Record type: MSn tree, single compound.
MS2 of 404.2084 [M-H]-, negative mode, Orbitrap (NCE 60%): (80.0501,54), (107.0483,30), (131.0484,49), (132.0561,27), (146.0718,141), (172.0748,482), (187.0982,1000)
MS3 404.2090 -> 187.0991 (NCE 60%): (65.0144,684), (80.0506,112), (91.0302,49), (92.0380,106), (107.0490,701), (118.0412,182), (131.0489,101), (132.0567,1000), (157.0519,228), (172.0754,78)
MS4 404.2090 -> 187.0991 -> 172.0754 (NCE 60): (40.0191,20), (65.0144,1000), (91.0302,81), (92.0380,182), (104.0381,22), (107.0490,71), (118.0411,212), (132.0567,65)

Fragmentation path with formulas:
C23H26N5O2- -(C13H15NO2)-> C10H11N4- -(CH3)-> C9H8N4-
1. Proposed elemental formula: C23H27N5O2
2. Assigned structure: C1CCN(C(=O)Nc2ccc(-n3nc(C)cc3C)nc2)C1Cc1cccc(OC)c1
